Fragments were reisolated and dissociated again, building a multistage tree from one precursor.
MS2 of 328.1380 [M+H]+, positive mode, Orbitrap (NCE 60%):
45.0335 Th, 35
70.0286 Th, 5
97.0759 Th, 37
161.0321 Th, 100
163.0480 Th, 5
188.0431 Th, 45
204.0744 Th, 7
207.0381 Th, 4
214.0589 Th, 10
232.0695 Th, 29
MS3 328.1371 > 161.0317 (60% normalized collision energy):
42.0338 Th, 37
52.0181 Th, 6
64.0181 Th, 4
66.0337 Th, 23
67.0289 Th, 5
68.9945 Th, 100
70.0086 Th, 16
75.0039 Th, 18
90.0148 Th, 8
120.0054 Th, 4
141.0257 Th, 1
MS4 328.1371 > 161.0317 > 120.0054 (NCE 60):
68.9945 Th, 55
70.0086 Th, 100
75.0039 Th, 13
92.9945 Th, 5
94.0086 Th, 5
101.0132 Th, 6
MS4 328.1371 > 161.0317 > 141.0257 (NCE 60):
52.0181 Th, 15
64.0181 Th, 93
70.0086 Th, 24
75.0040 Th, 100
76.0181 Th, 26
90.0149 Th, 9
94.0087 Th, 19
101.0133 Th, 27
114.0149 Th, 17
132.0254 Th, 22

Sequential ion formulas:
C14H17F3N5O+ -(C8H13N3O)-> C6H4F3N2+ -(C2H3N)-> C4HF3N+
C14H17F3N5O+ -(C8H13N3O)-> C6H4F3N2+ -(FH)-> C6H3F2N2+
{"formula": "C14H16F3N5O", "smiles": "Cc1cc(C)n(CCNC(=O)c2cc(C(F)(F)F)nc(C)n2)n1"}
